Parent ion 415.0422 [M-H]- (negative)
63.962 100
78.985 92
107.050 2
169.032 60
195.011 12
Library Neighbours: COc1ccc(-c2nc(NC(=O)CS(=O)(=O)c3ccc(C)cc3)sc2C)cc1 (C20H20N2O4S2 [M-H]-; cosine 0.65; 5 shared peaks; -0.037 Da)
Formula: C19H16N2O5S2
Fragments: 169.032 C8H9O2S-; 78.985 CH3O2S-; 63.962 O2S-
Rdbe: 13
Smiles: Cc1ccc(S(=O)(=O)CC(=O)Nc2nc(-c3ccc4c(c3)OCO4)cs2)cc1
Instrument: Orbitrap ID-X
Collision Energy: 60% (normalized)
